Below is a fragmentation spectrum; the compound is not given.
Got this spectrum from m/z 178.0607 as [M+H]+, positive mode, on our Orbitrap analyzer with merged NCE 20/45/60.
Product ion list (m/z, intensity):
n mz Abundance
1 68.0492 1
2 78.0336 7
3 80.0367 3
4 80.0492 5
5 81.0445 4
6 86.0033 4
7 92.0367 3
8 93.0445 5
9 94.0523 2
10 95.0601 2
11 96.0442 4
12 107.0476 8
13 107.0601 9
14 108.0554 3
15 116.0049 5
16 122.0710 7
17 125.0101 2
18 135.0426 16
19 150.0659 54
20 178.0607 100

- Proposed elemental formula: C8H7N3O2
- 2D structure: Cn1c(C(=O)O)nc2ncccc21
- Give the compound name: 1-Methyl-1H-imidazo[4,5-b]pyridine-2-carboxylic acid
